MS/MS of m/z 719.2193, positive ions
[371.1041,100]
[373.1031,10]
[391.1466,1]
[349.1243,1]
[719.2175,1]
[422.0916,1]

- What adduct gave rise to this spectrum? [2M+Na]+
- Monoisotopic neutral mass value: 348.1144
- Elemental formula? C17H20N2O4S
- Instrument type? Bruker timsTOF Pro 2
- CE: 20 eV
- CCS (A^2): 256.0
